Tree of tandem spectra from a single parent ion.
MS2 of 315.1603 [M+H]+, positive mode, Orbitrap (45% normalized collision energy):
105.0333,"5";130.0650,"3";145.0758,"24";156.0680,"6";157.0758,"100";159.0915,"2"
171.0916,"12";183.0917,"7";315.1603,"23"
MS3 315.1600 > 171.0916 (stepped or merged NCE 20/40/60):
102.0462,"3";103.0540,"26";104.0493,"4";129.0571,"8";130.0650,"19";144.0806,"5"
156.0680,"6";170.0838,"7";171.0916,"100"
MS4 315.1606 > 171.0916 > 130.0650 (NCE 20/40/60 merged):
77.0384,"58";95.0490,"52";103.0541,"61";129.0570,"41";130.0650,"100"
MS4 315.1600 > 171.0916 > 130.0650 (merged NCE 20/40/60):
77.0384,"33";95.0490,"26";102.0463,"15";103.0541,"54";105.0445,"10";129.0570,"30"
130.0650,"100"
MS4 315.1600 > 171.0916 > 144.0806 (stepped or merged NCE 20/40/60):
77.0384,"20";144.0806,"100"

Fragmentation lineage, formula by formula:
C20H19N4+ -(C9H8N2)-> C11H11N2+ -(C2H3N)-> C9H8N+
C20H19N4+ -(C9H8N2)-> C11H11N2+ -(C2H3N)-> C9H8N+
C20H19N4+ -(C9H8N2)-> C11H11N2+ -(CHN)-> C10H10N+
1. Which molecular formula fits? C20H18N4
2. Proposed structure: Cc1nc2ccccc2n1C1CN(c2ccnc3ccccc23)C1
